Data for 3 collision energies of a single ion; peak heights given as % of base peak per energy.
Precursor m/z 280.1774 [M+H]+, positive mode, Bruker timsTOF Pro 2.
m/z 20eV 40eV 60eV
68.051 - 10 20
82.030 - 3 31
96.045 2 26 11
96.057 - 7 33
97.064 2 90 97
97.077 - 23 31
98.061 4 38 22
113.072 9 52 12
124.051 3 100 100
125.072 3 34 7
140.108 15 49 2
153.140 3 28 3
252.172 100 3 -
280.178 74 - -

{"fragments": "153.140 C9H17N2+, 140.108 C8H14NO+, 125.072 C6H9N2O+, 124.051 C5H6N3O+, 113.072 C5H9N2O+, 98.061 C5H8NO+, 97.077 C5H9N2+, 97.064 C6H9O+", "formula": "C13H21N5O2", "smiles": "CC(C)CC1C(=O)NCCN1C(=O)Cc1cnnn1C"}
